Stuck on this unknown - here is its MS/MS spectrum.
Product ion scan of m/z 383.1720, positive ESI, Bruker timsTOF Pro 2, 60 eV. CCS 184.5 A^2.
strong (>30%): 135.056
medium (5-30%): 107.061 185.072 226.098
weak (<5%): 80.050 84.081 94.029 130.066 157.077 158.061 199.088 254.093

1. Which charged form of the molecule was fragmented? [M+H]+
2. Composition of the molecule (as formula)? C20H22N4O4
3. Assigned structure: c1cc(NC(=O)c2cnc(C)nc2C)cc(C(=O)N2CCCCC2C(=O)O)c1
